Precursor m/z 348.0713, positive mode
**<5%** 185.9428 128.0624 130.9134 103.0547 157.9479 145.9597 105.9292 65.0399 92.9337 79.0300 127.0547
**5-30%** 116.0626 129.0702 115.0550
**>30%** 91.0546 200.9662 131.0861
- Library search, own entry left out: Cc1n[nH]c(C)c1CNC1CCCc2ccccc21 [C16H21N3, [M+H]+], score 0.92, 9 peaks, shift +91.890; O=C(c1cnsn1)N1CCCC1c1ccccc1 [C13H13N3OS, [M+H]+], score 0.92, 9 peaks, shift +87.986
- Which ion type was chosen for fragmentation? [M+H]+
- Write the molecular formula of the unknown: C16H18BrN3O
- Formula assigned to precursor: C16H19BrN3O+
- Main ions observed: 200.9662 C6H6BrN2O+, 131.0861 C10H11+, 129.0702 C10H9+, 116.0626 C9H8+, 91.0546 C7H7+
- Molecular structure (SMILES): CCc1n[nH]c(C(=O)NC2CCc3ccccc3C2)c1Br
- Compound: 4-bromo-3-ethyl-N-(1,2,3,4-tetrahydronaphthalen-2-yl)-1H-pyrazole-5-carboxamide
- MS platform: Bruker timsTOF Pro 2
- Which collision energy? 60 eV
- Collision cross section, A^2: 169.4
